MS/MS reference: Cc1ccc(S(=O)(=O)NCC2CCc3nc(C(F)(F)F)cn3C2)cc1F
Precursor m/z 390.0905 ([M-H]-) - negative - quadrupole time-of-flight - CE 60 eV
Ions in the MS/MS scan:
# S [> 30 %]
148.0253
# M [5–30 %]
88.0002; 109.0458; 124.0570; 188.0194; 189.0652
# W [≤ 5 %]
129.0461; 149.0518; 173.0086
CCS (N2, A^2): 189.3
